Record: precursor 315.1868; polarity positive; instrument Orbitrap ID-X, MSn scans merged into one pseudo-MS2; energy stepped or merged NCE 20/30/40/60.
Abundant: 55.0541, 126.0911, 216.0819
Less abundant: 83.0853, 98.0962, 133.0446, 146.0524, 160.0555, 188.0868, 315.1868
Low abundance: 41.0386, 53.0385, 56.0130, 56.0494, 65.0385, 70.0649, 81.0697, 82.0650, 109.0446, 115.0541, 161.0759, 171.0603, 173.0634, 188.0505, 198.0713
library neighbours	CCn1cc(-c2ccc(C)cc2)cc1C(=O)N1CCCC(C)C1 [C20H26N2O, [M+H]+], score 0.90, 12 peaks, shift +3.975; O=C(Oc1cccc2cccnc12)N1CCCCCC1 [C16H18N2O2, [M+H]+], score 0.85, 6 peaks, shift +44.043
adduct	[M+H]+
formula	C19H23FN2O
smiles	C1CCCN(C(=O)c2cc(-c3ccc(F)cc3)cn2CC)CC1
name	1-[1-ETHYL-4-(4-FLUOROPHENYL)-1H-PYRROLE-2-CARBONYL]AZEPANE
